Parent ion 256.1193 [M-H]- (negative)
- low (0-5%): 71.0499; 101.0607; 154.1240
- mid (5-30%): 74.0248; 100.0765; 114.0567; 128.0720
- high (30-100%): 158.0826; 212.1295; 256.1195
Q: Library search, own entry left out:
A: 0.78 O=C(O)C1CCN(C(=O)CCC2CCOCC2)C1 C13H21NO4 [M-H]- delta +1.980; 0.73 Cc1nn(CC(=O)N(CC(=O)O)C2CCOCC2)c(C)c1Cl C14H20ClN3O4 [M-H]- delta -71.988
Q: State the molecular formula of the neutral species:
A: C12H19NO5
Q: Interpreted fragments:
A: 212.1295 C11H18NO3-; 158.0826 C7H12NO3-; 154.1240 C9H16NO-; 128.0720 C6H10NO2-; 114.0567 C5H8NO2-; 100.0765 C5H10NO-; 74.0248 C2H4NO2-
Q: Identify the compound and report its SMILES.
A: O=C(O)C1CCN(C(=O)COCC2CCCO2)C1
Q: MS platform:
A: Bruker timsTOF Pro 2
Q: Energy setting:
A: 20/40/60 eV combined
Q: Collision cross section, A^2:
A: 161.8
